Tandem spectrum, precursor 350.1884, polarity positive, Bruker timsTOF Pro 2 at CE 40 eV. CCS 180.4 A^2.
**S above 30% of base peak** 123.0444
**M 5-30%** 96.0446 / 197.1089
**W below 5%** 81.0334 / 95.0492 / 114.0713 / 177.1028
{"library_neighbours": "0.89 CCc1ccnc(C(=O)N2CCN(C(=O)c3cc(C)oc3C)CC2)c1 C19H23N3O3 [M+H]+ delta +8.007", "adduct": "[M+H]+", "neutral_mass": "349.1802", "formula": "C18H24FN3O3", "smiles": "C1C(F)CN(Cc2cc(C)no2)C1CN(C)C(=O)c1cc(C)oc1C"}
